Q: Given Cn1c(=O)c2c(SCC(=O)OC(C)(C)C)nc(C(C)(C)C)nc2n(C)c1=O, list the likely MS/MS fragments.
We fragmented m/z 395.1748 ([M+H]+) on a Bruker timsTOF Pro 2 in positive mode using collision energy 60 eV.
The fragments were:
{"peaks": {"153.0127": 10, "162.1036": 20, "190.0980": 15, "191.0575": 29, "222.0703": 9, "245.1041": 32, "247.1200": 27, "249.1354": 8, "261.0818": 8, "263.0595": 22, "264.0709": 9, "265.0743": 17, "277.0757": 13, "278.0840": 66, "293.1076": 100, "295.1065": 9}}
Ion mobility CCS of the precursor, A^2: 195.6
